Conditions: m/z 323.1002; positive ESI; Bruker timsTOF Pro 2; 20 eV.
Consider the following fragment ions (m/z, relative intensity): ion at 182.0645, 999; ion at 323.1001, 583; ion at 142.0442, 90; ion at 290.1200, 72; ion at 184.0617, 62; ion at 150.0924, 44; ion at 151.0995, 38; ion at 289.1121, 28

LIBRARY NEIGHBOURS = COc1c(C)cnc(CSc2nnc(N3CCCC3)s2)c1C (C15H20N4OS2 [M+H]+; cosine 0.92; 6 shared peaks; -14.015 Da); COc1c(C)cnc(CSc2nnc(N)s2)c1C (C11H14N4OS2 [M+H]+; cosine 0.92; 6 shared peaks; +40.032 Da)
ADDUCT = [M+H]+
FORMULA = C14H18N4OS2
FRAGMENTS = 182.0645 C9H12NOS+, 150.0924 C9H12NO+, 142.0442 C5H8N3S+
GROUPS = methoxy, thioether, pyridine
SMILES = COc1c(C)cnc(CSc2nnc(NC3CC3)s2)c1C
NAME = N-cyclopropyl-5-{[(4-methoxy-3,5-dimethylpyridin-2-yl)methyl]sulfanyl}-1,3,4-thiadiazol-2-amine
